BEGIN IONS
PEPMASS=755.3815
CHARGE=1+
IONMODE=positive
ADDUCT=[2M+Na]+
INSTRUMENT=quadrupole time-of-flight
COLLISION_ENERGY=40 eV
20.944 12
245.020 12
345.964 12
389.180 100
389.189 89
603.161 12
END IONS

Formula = C22H26N2O3
Rdbe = 11
